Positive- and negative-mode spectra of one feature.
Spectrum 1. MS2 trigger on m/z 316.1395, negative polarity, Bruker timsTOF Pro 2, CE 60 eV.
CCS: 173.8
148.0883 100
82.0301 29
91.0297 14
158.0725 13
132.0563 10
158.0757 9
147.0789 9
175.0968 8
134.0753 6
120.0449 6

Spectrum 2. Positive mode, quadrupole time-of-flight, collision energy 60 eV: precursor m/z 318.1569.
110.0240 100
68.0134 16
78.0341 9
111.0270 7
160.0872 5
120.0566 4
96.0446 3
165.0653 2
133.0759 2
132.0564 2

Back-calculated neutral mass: 317.1468 from 316.1395 as [M-H]-; 317.1496 from 318.1569 as [M+H]+.
FORMULA	C15H19N5O3
FRAGMENTS	from the [M+H]+ precursor, 160.0872 C9H10N3+, 120.0566 C6H6N3+, 110.0240 C5H4NO2+, 78.0341 C5H4N+, 68.0134 C3H2NO+
SMILES	C1C(OC)CN(C(=O)c2ncoc2C)C1c1nc(C2CC2)n[nH]1
